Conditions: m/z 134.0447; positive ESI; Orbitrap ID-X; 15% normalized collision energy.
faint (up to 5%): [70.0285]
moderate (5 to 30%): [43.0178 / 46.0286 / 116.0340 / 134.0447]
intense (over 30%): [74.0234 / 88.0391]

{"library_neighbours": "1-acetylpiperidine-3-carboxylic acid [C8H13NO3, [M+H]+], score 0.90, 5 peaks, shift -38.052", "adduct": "[M+H]+", "formula": "C4H7NO4", "smiles": "NC(CC(=O)O)C(=O)O"}
